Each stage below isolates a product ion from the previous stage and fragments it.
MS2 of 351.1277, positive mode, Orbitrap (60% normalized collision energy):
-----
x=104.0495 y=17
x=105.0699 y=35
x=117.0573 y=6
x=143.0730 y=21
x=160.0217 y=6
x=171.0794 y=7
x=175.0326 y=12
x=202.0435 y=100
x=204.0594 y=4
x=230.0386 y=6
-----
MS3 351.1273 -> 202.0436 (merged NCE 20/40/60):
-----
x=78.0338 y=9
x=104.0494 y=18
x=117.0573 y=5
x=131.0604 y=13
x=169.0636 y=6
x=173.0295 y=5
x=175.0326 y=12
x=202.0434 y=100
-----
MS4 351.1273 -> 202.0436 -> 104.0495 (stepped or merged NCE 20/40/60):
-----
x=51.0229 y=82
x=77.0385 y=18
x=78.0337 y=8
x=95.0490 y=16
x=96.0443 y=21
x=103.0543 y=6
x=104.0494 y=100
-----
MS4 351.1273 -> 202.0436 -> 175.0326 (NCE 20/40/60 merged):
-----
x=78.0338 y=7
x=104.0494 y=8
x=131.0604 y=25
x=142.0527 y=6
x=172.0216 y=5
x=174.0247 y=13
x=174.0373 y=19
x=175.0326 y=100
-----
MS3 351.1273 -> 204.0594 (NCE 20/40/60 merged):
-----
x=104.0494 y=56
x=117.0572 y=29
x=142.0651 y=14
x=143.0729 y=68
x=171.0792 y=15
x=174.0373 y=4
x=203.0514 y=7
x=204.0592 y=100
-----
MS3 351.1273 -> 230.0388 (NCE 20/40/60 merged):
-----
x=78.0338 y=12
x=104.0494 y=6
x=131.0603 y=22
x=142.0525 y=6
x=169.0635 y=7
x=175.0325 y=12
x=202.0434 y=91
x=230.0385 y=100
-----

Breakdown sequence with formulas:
C19H19N4OS+ -(C9H11NO)-> C10H8N3S+ -(C3H2N2S)-> C7H6N+
C19H19N4OS+ -(C9H11NO)-> C10H8N3S+ -(CHN)-> C9H7N2S+
C19H19N4OS+ -(C9H9NO)-> C10H10N3S+
C19H19N4OS+ -(C8H11N)-> C11H8N3OS+
{"adduct": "[M+H]+", "formula": "C19H18N4OS", "smiles": "Cc1ccc(CNC(=O)CSc2ccc(-c3ccncc3)nn2)cc1"}
